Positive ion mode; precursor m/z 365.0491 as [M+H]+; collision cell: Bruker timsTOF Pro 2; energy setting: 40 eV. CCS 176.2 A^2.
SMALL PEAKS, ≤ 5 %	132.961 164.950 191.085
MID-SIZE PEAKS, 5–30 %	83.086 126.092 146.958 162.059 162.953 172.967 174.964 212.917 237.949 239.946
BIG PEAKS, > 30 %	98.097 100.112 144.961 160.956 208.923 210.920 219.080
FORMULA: C14H18Cl2N2O3S
SMILES: O=C(CNS(=O)(=O)c1c(Cl)cccc1Cl)N1CCCCCC1
